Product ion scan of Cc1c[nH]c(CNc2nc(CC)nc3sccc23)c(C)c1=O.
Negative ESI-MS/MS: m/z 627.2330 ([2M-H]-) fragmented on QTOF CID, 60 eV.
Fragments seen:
strong (>30%): 178.0437 313.1128
weak (<5%): 122.0611
Ion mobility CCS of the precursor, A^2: 270.0
